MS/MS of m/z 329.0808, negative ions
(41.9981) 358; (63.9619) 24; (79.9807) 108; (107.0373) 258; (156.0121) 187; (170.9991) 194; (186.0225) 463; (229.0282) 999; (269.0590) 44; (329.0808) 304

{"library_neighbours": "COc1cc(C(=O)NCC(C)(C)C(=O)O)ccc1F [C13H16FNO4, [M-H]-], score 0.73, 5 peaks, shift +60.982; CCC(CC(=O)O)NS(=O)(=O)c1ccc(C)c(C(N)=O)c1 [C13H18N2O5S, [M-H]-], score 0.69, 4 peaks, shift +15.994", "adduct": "[M-H]-", "neutral_mass": "330.0886", "candidate_formulas": "C16H23ClOS2 (+0.6 ppm), C8H19ClN6O4S (+1.1 ppm), C13H18N2O6S (-1.5 ppm), C12H16FN4O4P (-3.8 ppm), C13H16ClFN4O3 (-4.3 ppm); 41 CHNOPSFCl formulas within 5 ppm", "formula": "C13H18N2O6S", "diagnostic_ions": "41.9981 = cyanate", "rdbe": "6", "smiles": "COc1ccc(S(=O)(=O)NC(C)(C)CC(=O)O)cc1C(N)=O", "name": "3-(3-carbamoyl-4-methoxybenzenesulfonamido)-3-methylbutanoic acid", "instrument": "Orbitrap ID-X", "collision_energy": "stepped or merged NCE 20/30/60"}
